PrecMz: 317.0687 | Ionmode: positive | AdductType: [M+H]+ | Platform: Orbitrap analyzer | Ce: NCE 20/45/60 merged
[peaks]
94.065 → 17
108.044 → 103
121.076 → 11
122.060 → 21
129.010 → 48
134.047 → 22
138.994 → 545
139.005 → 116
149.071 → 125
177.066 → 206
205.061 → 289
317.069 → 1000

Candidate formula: C16H13ClN2O3. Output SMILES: c1(OC)cc(C)c2c(N)c(C(=O)c3ccc(Cl)cc3)oc2n1.
